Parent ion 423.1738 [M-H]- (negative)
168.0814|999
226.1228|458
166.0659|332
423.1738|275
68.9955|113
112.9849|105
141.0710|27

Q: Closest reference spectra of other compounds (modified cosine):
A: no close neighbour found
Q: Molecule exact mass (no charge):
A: 424.1821
Q: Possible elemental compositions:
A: C22H30FO5P (-1.0 ppm), C17H30F5O4P (+2.1 ppm), C24H28N2O3S (-2.3 ppm), C15H30FN6O3PS (-2.6 ppm); 77 CHNOPSFCl formulas within 5 ppm
Q: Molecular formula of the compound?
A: C24H28N2O3S
Q: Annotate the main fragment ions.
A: 226.1228 C15H16NO-, 168.0814 C12H10N-, 166.0659 C12H8N-
Q: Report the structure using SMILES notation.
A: Cc1ccc(S(=O)(=O)NCC(c2cccc3ccccc23)N2CCOCC2)cc1C
Q: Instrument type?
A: Orbitrap ID-X, MSn scans merged into one pseudo-MS2
Q: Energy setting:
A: NCE 20/30/40/60 merged
